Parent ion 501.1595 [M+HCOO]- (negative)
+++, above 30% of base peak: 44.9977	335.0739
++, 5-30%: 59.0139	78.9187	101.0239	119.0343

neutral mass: 456.1607
formula: C25H28O6S
precursor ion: C26H29O8S-
fragments: 335.0739 C20H15O3S-, 101.0239 C4H5O3-, 59.0139 C2H3O2-
diagnostic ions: 59.0139 = acetate or sugar cross-ring ion
smiles: C1(O)C(O)C(O)C(CO)OC1(OC)c1ccc(C)c(Cc2ccc(-c3ccccc3)s2)c1
instrument: Orbitrap ID-X
collision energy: merged NCE 15/20/60
